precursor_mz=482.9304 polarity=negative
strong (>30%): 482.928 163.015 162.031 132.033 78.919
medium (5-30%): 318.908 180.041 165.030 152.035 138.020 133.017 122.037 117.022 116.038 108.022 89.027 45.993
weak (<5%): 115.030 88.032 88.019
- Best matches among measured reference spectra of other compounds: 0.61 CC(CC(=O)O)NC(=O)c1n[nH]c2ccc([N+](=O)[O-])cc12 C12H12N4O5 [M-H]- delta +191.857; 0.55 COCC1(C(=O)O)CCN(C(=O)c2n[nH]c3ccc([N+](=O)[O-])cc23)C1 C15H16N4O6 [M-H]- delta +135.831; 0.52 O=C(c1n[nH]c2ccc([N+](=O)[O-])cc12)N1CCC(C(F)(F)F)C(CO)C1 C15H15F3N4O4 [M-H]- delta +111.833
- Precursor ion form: [M-H]-
- What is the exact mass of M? 483.9382
- Which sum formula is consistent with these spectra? C16H14Br2N4O4
- Any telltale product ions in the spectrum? 78.919 = bromide
- Report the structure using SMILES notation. c1cc(O)c(C=NNC(=O)CNc2cc(Br)c(C)c(Br)c2)cc1[N+](=O)[O-]
- Common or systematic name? L67
- Instrument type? Orbitrap ID-X, MSn scans merged into one pseudo-MS2
- CE: NCE 20/30/40/60 merged
